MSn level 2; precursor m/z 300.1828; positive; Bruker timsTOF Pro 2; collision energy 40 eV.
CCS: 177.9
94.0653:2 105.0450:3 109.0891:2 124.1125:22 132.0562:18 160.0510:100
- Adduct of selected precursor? [M+H]+
- What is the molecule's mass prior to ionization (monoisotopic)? 299.1746
- Formulas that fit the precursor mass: C8H23ClFN9 (+2.1 ppm), C16H21N5O (+3.1 ppm), C12H27ClFN3O2 (-6.9 ppm), C13H25N5OS (-8.2 ppm); 15 CHNOPSFCl formulas within 10 ppm
- Which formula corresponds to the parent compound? C16H21N5O
- Assign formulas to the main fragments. 160.0510 C8H6N3O+, 132.0562 C7H6N3+, 124.1125 C8H14N+
- Single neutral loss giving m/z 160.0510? C8H16N2
- Structure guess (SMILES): C1(N2CC(C)C(NC(=O)c3cnc4n[nH]c(C)c4c3)C2)CC1
